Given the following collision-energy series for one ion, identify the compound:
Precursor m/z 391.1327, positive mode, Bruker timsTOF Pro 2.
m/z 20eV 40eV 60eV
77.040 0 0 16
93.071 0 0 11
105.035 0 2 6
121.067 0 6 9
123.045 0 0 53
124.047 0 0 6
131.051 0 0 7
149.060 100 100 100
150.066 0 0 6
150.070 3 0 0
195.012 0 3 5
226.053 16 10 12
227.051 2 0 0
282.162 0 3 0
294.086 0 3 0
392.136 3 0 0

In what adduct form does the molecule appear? [M+H]+
What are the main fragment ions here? 226.053 C10H12NO3S+, 149.060 C9H9O2+, 123.045 C7H7O2+, 93.071 C7H9+
What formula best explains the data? C19H22N2O5S
SMILES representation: CNS(=O)(=O)c1cc(C(=O)NCc2ccc3c(c2)OCCO3)cc(C)c1C
Give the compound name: N-[(2,3-dihydro-1,4-benzodioxin-6-yl)methyl]-3,4-dimethyl-5-(methylsulfamoyl)benzamide
